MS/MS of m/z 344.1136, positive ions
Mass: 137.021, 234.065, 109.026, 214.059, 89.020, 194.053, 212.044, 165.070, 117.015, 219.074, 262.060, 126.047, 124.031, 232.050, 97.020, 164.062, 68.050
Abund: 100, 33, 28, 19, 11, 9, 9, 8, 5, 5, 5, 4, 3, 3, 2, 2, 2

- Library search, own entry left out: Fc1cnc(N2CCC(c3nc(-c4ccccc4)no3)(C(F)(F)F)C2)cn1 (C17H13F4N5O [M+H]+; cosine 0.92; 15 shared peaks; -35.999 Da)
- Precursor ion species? [M+H]+
- Neutral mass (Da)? 343.1056
- Deduce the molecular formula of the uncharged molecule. C14H13F4N5O
- What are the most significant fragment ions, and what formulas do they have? 234.065 C9H8F4N3+, 219.074 C9H10F3N2O+, 214.059 C9H7F3N3+, 126.047 C5H5FN3+, 124.031 C5H3FN3+, 109.026 C4H4F3+, 89.020 C4H3F2+
- Proposed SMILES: Fc1cnc(N2CCC(c3nc(C4CC4)no3)(C(F)(F)F)C2)cn1
- What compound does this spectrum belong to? 2-[3-(3-cyclopropyl-1,2,4-oxadiazol-5-yl)-3-(trifluoromethyl)pyrrolidin-1-yl]-5-fluoropyrazine
- Instrument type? Bruker timsTOF Pro 2
- Collision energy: 40 eV
- CCS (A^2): 172.2
